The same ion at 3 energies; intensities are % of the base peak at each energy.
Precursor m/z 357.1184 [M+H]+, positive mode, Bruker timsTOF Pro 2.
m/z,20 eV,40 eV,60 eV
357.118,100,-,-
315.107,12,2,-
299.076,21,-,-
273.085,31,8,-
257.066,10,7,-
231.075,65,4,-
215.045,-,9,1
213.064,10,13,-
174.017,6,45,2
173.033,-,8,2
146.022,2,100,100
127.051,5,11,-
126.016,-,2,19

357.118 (C15H16F3N4O3+) is most intense at low collision energy but is overtaken by 146.022 (C6H3F3N+) at high collision energy.
Question: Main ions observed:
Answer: 315.107 C13H14F3N4O2+, 299.076 C12H10F3N4O2+, 273.085 C12H12F3N2O2+, 231.075 C10H10F3N2O+, 213.064 C10H8F3N2+, 174.017 C7H3F3NO+, 146.022 C6H3F3N+, 127.051 C5H7N2O2+
Question: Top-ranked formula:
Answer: C15H15F3N4O3
Question: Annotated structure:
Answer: Cc1nnc(C2CN(C(=O)c3cccc(C(F)(F)F)n3)CC(C)O2)o1
Question: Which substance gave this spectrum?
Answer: (2R,6R)-2-methyl-6-(5-methyl-1,3,4-oxadiazol-2-yl)-4-[6-(trifluoromethyl)pyridine-2-carbonyl]morpholine
